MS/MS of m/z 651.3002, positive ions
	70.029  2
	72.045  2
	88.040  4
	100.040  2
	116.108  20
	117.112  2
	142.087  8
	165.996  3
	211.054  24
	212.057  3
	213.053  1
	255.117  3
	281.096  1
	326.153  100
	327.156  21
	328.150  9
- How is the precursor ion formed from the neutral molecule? [2M+H]+
- Exact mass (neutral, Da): 325.1460
- Identify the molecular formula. C15H23N3O3S
- Which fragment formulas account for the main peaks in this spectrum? 326.153 C15H24N3O3S+, 211.054 C9H11N2O2S+, 116.108 C6H14NO+
- Proposed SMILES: CCNC(=O)c1cc(NC(=O)N2CCOCC2CC)c(C)s1
- Instrument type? Bruker timsTOF Pro 2
- CE: 20/40/60 eV combined
- CCS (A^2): 249.3
